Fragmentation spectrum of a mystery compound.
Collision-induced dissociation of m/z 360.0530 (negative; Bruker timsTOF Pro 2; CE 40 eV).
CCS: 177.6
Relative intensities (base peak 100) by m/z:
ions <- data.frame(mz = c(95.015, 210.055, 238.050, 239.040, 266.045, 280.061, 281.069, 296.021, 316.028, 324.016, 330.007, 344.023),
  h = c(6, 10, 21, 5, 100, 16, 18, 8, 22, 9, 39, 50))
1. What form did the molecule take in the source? [M-H]-
2. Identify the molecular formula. C15H14F3NO4S
3. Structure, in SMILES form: c1c(S(=O)(=O)Nc2ccc(C(F)(F)F)cc2)ccc(OC)c1OC
4. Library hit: 3,4-dimethoxy-N-[4-(trifluoromethyl)phenyl]benzene-1-sulfonamide
